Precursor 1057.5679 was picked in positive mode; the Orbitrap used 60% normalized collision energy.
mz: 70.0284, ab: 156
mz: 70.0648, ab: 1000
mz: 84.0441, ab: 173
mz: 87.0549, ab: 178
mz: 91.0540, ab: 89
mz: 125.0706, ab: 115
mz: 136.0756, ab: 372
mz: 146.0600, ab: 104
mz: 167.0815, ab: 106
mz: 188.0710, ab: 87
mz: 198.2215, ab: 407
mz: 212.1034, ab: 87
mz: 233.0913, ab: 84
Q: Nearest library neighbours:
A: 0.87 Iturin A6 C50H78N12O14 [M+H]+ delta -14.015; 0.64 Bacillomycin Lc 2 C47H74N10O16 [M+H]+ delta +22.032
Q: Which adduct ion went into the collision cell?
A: [M+H]+
Q: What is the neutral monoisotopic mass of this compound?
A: 1056.5604
Q: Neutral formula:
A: C49H76N12O14
Q: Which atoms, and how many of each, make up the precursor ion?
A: C49H77N12O14+
Q: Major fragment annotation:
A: 136.0756 C8H10NO+; 91.0540 C7H7+; 70.0648 C4H8N+; 70.0284 C3H4NO+
Q: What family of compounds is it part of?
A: Amino acids, peptides, and analogues
Q: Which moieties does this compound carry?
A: amide, lactam, phenol, alcohol, benzene ring, pyrrolidine, long alkyl chain
Q: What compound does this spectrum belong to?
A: Iturin A4
Q: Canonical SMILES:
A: CC(C)CCCCCCCCCC1CC(=O)NC(CC(N)=O)C(=O)NC(Cc2ccc(O)cc2)C(=O)NC(CC(N)=O)C(=O)NC(CCC(N)=O)C(=O)N2CCCC2C(=O)NC(CC(N)=O)C(=O)NC(CO)C(=O)N1
Q: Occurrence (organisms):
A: Bacillus amyloliquefaciens
